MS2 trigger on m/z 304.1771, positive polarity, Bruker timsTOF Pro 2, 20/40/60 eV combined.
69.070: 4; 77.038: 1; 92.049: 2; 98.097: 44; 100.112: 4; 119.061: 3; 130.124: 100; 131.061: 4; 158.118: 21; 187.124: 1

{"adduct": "[M+H]+", "neutral_mass": "303.1695", "formula": "C15H21N5O2", "name": "methyl (2S)-3,3-dimethyl-2-{[(1-phenyl-1H-1,2,3,4-tetrazol-5-yl)methyl]amino}butanoate", "smiles": "COC(=O)C(NCc1nnnn1-c1ccccc1)C(C)(C)C"}
